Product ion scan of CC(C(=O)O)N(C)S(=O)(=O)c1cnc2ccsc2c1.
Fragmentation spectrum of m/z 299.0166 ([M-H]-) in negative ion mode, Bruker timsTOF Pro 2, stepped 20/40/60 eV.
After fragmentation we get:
m/z (Th)     I(rel)
-------------------------
134.007      999
163.033      92
197.969      820
226.996      377
299.017      139
